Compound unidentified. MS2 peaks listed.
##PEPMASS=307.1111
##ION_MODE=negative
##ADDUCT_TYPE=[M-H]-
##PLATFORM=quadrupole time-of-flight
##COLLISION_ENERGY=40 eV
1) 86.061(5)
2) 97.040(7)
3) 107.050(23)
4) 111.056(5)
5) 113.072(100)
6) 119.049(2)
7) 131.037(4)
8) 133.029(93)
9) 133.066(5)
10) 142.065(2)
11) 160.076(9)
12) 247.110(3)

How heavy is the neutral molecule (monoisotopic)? 308.1195. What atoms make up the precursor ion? C15H19N2O3S-. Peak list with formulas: 133.029 C8H5O2-, 113.072 C5H9N2O-, 107.050 C7H7O-. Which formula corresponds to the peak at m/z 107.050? C7H7O-. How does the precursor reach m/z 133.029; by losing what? C7H14N2OS. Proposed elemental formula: C15H20N2O3S. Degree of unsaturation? 7. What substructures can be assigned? amide; phenol; thioether; benzene ring. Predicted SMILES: CC(NC(=O)Cc1ccccc1O)C(=O)N1CCSCC1.
